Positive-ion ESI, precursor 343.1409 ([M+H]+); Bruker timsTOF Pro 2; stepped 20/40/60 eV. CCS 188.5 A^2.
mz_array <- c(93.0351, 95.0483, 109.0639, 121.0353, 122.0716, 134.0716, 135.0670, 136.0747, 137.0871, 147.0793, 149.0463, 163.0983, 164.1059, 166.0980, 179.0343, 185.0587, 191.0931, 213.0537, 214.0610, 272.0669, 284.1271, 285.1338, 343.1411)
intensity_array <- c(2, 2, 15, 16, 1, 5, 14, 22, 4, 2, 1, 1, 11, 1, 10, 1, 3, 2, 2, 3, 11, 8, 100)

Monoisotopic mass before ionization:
342.1328
Parent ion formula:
C17H19N4O4+
Fragment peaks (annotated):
285.1338 C15H17N4O2+; 179.0343 C9H7O4+; 136.0747 C8H10NO+; 135.0670 C6H7N4+; 109.0639 C7H9O+
State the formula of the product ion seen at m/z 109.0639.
C7H9O+
Interpret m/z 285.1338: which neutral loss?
C2H2O2
Which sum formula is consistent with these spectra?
C17H18N4O4
How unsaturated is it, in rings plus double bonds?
11
Anyone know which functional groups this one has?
carboxylic acid, amide, aniline nitrogen, benzene ring, pyrrolidine, pyrimidine
Structure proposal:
O=C(O)COc1ccc(C(=O)Nc2cncnc2N2CCCC2)cc1
